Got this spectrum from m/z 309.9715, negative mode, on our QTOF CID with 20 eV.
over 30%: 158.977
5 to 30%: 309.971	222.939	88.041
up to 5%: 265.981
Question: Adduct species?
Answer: [M-H]-
Question: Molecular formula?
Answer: C10H11Cl2NO4S
Question: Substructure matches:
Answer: carboxylic acid; sulfonamide; benzene ring; aryl chloride
Question: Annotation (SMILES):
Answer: CN(CC(=O)O)S(=O)(=O)Cc1c(Cl)cccc1Cl
